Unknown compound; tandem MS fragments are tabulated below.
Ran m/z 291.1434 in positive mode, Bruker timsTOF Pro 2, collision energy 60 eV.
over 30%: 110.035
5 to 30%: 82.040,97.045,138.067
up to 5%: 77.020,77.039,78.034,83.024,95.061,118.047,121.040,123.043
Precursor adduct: [M+H]+. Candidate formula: C12H17F3N4O. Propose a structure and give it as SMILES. O=C(Nc1cnn(CC)c1)N1CCC(C(F)(F)F)CC1. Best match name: N-(1-ethyl-1H-pyrazol-4-yl)-4-(trifluoromethyl)piperidine-1-carboxamide.
